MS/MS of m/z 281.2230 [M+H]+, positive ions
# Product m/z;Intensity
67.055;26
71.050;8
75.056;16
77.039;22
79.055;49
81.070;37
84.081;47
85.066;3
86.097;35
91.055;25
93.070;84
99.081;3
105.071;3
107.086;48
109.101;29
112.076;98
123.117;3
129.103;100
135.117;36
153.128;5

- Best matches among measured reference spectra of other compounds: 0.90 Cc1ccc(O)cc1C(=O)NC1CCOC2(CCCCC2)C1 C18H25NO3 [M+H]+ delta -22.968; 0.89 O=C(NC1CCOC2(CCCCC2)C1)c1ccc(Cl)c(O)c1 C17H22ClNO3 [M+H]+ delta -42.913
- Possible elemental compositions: C9H28N8S (-0.1 ppm), C13H29FN2O3 (-1.8 ppm), C16H28N2O2 (+2.3 ppm), C11H29ClN6 (+5.4 ppm), C9H25FN8O (+7.8 ppm)
- Anyone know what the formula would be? C16H28N2O2
- Fragment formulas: 129.103 C6H13N2O+; 112.076 C6H10NO+; 107.086 C8H11+; 93.070 C7H9+; 79.055 C6H7+
- Fragment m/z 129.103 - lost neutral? C10H16O
- Tentative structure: CN(C(=O)NC1CCOC2(CCCCC2)C1)C1CCC1
- Which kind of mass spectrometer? Bruker timsTOF Pro 2
- Which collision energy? 40 eV
- CCS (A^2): 169.0
